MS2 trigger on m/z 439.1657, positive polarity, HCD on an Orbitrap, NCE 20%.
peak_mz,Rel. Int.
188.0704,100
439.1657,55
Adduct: [M+H]+
Formula: C22H23ClN6O2
Smiles: N1(c2nnc3ccc(Cl)cn23)CCC(NC(=O)c2ccc(N3CCCC3=O)cc2)CC1
Name: N-(1-{6-CHLORO-[1,2,4]TRIAZOLO[4,3-A]PYRIDIN-3-YL}PIPERIDIN-4-YL)-4-(2-OXOPYRROLIDIN-1-YL)BENZAMIDE
